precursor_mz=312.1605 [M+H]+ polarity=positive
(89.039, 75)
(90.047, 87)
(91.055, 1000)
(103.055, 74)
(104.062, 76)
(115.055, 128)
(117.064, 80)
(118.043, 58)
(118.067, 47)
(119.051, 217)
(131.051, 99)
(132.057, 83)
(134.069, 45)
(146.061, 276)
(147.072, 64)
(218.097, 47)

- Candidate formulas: C14H24F3NOS (+0.5 ppm), C19H21NO3 (+3.5 ppm), C17H18FN5 (-4.5 ppm), C14H27F2NS2 (-6.7 ppm); 27 CHNOPSFCl formulas within 10 ppm
- Assigned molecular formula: C19H21NO3
- What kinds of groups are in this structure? amide; methoxy; benzene ring
- Give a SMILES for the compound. COCc1ccccc1C(=O)N1CCc2cccc(OC)c2C1
- Instrument: Bruker timsTOF Pro 2
- CE: 60 eV
- Collision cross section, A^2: 171.3
